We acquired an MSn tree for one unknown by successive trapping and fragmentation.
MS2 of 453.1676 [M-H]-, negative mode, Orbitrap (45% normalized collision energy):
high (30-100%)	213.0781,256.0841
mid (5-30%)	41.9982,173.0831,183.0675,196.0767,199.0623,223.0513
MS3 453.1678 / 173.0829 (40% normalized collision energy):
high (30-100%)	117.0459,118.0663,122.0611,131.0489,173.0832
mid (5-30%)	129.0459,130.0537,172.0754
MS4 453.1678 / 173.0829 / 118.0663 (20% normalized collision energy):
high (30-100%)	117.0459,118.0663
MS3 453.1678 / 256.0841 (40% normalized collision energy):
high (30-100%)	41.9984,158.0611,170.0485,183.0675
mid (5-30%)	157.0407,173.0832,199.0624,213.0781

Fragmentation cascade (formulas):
C25H21N6O3-, minus C16H12N2O3 gives C9H9N4-, minus CHN3 gives C8H8N-
C25H21N6O3-, minus C13H11NO gives C12H10N5O2-
Assigned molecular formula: C25H22N6O3. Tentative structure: Cc1nc(-c2ccc(NC(=O)CN3C(=O)NC(C)(c4ccc5ccccc5c4)C3=O)cc2)n[nH]1.
